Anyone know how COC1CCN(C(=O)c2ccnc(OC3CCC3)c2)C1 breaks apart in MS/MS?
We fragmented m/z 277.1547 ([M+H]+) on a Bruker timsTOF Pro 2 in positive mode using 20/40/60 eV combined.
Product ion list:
[223.109 / 100 "C11H15N2O3+" | 122.024 / 41 "C6H4NO2+" | 277.155 / 17 "C15H21N2O3+" | 94.029 / 16 "C5H4NO+" | 191.082 / 6 "C10H11N2O2+" | 100.040 / 4 "C4H6NO2+" | 176.071 / 4 "C10H10NO2+" | 96.044 / 4 "C5H6NO+"]
